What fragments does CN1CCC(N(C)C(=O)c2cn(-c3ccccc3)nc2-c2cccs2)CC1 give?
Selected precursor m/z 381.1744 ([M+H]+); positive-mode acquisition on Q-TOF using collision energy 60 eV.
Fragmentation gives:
253.0437 / 1000, 104.0497 / 850, 77.0386 / 626, 197.0428 / 569, 150.0015 / 368, 122.0061 / 318, 98.0965 / 190, 116.0501 / 139, 225.0488 / 129, 224.0406 / 87, 192.0696 / 77, 255.0415 / 75, 70.0650 / 72, 193.0746 / 70, 181.0779 / 56, 199.0379 / 53, 165.0704 / 47, 89.0386 / 38, 152.0629 / 36, 209.0714 / 31
CCS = 195.9
